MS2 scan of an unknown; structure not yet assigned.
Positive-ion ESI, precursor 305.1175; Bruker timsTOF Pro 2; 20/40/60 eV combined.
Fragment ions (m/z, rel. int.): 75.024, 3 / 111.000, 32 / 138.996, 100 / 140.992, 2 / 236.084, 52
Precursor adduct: [M+H]+. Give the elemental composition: C15H17ClN4O. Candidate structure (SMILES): O=C(c1ccccc1Cl)N1CCCC(n2ccnn2)CC1.
